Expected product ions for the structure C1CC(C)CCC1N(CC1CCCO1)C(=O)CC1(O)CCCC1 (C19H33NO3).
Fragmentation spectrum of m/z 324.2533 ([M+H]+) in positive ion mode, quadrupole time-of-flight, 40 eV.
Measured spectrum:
**HIGH [> 30 %]** 81.0699,85.0649,102.0917,198.1861
**MID [5–30 %]** 67.0544,79.0542,83.0490,84.0807,97.1015,100.0758,109.0653,128.0711,210.1487,306.2438
**LOW [≤ 5 %]** 83.0860,126.0917
